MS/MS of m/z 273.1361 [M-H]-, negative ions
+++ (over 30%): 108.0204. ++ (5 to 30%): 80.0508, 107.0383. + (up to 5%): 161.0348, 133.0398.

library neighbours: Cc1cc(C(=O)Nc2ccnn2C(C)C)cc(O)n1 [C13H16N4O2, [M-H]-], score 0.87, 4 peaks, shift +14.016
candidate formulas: C6H20ClFN8O (+0.4 ppm), C14H18N4O2 (+1.5 ppm), C9H21F3N4S (-1.9 ppm), C11H19FN4O3 (-2.7 ppm), C9H18F4N4O (+6.2 ppm); 12 CHNOPSFCl formulas within 10 ppm
formula: C14H18N4O2
fragments: 108.0204 C4H2N3O-; 80.0508 C5H6N-
smiles: Cc1cc(C(=O)Nc2cnn(C(C)(C)C)c2)cc(O)n1
instrument: Bruker timsTOF Pro 2
collision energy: 60 eV
ccs: 177.4
